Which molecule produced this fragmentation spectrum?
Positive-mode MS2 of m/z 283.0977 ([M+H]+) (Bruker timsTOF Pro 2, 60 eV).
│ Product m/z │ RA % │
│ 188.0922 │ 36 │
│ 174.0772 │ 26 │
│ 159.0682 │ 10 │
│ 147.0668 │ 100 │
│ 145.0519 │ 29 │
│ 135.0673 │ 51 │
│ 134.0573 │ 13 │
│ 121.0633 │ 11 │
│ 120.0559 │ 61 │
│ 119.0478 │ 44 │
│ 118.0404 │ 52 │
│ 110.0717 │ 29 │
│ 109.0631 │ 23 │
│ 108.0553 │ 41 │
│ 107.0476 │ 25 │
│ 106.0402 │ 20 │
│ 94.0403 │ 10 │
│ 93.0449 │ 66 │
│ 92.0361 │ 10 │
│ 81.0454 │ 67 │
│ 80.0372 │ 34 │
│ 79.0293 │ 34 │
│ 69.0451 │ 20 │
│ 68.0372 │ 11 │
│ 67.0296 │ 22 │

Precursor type [M+H]+; M(neutral) = 283.0977 - 1.0073 = 282.0904 Da.
How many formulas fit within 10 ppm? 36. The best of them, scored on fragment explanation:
C8H8F2N10 +1.0 ppm, 100%
C10H14N6O2S +1.9 ppm, 100%
C11H15N4O3P +8.0 ppm, 100%
C10H11FN6O3 +9.8 ppm, 100%
The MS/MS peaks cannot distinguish C10H14N6O2S from C8H8F2N10. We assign C10H14N6O2S (+1.9 ppm error, RDBE 7).
Assigned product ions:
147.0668 C7H7N4+, loss of C3H8N2O2S
120.0559 C6H6N3+, loss of C4H9N3O2S
118.0404 C6H4N3+, loss of C4H11N3O2S
93.0449 C5H5N2+, loss of C5H10N4O2S
81.0454 C4H5N2+, loss of C6H10N4O2S
Which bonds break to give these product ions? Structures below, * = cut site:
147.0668 *c1cncc(-n2cccn2)n1
120.0559 *CCNc1cncc(*)n1
118.0404 *CCNc1cncc(*)n1
81.0454 *c1cncc(*)n1
This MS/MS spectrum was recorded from CS(=O)(=O)NCCNc1cncc(-n2cccn2)n1, which has the formula C10H14N6O2S.
